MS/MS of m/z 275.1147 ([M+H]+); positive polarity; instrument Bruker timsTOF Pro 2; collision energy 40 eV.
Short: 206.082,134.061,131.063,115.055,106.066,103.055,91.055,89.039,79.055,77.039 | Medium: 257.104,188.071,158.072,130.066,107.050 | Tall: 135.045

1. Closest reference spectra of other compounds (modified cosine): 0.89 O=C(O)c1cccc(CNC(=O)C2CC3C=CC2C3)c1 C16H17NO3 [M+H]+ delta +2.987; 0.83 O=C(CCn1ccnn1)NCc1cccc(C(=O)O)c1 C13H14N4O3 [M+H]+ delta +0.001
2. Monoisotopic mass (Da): 274.1066
3. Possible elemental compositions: C7H20Cl2N6O (-0.5 ppm), C11H19N2O4P (-3.0 ppm), C13H14N4O3 (+3.0 ppm), C13H14F4N2 (-6.9 ppm); 26 CHNOPSFCl formulas within 10 ppm
4. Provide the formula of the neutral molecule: C13H14N4O3
5. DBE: 9
6. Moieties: carboxylic acid; amide; benzene ring
7. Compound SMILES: O=C(CCn1cncn1)NCc1cccc(C(=O)O)c1
